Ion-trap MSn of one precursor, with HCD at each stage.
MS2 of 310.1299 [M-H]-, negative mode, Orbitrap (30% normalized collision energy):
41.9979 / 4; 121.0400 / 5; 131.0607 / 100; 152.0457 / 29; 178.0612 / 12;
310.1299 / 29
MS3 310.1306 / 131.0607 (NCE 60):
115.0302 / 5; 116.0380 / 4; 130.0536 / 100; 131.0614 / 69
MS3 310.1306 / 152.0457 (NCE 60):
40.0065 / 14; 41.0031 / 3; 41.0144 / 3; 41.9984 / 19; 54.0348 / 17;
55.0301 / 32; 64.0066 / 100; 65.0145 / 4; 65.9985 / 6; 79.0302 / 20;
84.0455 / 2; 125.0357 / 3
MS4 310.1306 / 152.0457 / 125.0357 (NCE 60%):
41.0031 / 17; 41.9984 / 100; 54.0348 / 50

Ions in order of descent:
C16H16N5O2-, minus C8H9N3O2 gives C8H7N2-
C16H16N5O2-, minus C10H10N2 gives C6H6N3O2-, minus CHN gives C5H5N2O2-
FORMULA	C16H17N5O2
SMILES	Cc1nc2ccccc2n1C1CN(c2cc(=O)n(C)c(=O)[nH]2)C1
